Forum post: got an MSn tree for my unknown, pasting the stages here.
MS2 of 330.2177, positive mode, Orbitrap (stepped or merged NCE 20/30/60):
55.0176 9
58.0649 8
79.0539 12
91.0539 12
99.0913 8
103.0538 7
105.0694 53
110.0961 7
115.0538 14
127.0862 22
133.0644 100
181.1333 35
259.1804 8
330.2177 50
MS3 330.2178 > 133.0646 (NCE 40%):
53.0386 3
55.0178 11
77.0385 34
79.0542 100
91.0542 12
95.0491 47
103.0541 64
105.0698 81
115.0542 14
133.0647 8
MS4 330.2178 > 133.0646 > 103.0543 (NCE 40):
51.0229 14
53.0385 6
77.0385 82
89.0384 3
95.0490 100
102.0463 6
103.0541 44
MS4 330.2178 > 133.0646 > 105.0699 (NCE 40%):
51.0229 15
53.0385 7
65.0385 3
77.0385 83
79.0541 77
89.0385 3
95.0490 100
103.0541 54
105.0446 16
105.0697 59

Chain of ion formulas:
C19H28N3O2+ -(C10H19N3O)-> C9H9O+ -(CH2O)-> C8H7+
C19H28N3O2+ -(C10H19N3O)-> C9H9O+ -(CO)-> C8H9+
- How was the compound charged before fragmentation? [M+H]+
- Neutral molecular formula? C19H27N3O2
- Propose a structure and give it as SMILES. CCc1ccccc1C(=O)NC1CCN(C2CCN(C)C2=O)CC1
